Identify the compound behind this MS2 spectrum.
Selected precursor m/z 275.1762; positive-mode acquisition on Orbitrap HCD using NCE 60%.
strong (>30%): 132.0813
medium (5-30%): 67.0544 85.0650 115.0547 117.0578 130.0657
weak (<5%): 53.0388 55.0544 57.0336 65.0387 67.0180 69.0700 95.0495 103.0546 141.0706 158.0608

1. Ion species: [M+H]+
2. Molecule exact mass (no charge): 274.1681
3. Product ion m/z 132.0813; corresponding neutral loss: C7H13NO2
4. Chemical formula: C16H22N2O2
5. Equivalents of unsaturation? 7
6. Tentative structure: COC1(CC(=O)NC2Cc3ccccc3C2N)CCC1
